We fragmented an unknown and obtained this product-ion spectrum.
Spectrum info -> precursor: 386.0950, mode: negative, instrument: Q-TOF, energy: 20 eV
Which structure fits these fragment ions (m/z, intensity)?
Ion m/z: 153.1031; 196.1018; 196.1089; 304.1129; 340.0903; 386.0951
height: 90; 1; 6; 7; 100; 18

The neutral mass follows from [M+HCOO]- as 386.0950 - 44.9982 = 341.0968 Da.
formula_candidates=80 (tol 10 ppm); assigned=C15H20ClN3O2S; error=+0.9 ppm; rdbe=7
Reading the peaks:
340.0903 C15H19ClN3O2S-, loss of formic acid from the adduct (CH2O2)
304.1129 C15H18N3O2S-, loss of CH3ClO2
196.1089 C9H14N3O2-, loss of C7H7ClO2S
153.1031 C8H13N2O-, loss of C8H8ClNO3S
Fragment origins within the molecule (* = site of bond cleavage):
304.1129 *c1ccc(CCNC(=O)N2CC3CCCC3(C(N)=O)C2)s1
196.1089 *NC(=O)N1CC2CCCC2(C(N)=O)C1
153.1031 *N1CC2CCCC2(C(N)=O)C1
What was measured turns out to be NC(=O)C12CCCC1CN(C(=O)NCCc1ccc(Cl)s1)C2, i.e. C15H20ClN3O2S.
